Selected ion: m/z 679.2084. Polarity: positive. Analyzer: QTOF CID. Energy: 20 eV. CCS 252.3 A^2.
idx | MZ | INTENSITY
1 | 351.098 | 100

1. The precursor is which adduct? [2M+Na]+
2. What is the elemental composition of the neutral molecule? C14H20N2O5S
